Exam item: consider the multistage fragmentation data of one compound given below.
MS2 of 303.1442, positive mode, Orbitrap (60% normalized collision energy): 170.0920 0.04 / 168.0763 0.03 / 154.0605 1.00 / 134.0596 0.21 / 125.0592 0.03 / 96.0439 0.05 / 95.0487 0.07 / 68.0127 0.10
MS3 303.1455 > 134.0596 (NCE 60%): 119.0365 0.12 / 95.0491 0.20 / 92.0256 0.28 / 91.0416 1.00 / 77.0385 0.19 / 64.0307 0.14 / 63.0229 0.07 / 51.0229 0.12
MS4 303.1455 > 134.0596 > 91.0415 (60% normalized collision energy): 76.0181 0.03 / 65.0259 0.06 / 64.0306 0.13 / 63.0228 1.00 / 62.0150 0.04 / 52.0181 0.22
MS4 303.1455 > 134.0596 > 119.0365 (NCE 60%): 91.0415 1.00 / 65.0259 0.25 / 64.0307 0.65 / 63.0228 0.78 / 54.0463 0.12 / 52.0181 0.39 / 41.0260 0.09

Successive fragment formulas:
C15H19N4O3+ -(C7H11N3O2)-> C8H8NO+ -(C2H3O)-> C6H5N+
C15H19N4O3+ -(C7H11N3O2)-> C8H8NO+ -(CH3)-> C7H5NO+
Adduct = [M+H]+
Formula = C15H18N4O3
Smiles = CCN(N=Cc1ccc(OC)cc1)c1cc(=O)n(C)c(=O)[nH]1
